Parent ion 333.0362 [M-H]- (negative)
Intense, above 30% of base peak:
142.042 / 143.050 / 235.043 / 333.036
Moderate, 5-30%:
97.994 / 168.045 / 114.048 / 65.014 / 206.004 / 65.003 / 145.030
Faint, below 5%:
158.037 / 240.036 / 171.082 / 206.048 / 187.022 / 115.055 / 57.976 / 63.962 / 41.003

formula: C15H14N2O3S2
fragments: 235.043 C12H11O3S-; 206.004 C10H6O3S-; 187.022 C11H7OS-; 171.082 C12H11O-; 143.050 C10H7O-; 142.042 C10H6O-; 114.048 C9H6-; 97.994 C3H2N2S-
smiles: CCOc1ccc(S(=O)(=O)Nc2nccs2)c2ccccc12
instrument: Orbitrap ID-X, MSn scans merged into one pseudo-MS2
collision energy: merged NCE 20/30/40/60
